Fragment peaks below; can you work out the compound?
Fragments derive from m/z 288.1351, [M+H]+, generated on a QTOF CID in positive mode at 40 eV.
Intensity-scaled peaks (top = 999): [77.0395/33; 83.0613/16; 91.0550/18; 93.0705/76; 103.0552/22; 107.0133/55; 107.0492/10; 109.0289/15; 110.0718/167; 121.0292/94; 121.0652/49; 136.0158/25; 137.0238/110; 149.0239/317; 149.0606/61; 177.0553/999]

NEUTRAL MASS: 287.1270
PRECURSOR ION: C15H18N3O3+
FRAGMENTS: 177.0553 C10H9O3+, 149.0606 C9H9O2+, 149.0239 C8H5O3+, 137.0238 C7H5O3+, 121.0292 C7H5O2+, 110.0718 C5H8N3+, 107.0133 C6H3O2+, 93.0705 C7H9+
DIAGNOSTIC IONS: 77.0395 = phenyl
FORMULA: C15H17N3O3
RDBE: 9
GROUPS: amide; benzene ring; pyrazole
NAME: N-methyl-N-(1-methyl-1H-pyrazol-4-yl)-3,4-dihydro-2H-1,5-benzodioxepine-7-carboxamide
SMILES: CN(C(=O)c1ccc2c(c1)OCCCO2)c1cnn(C)c1
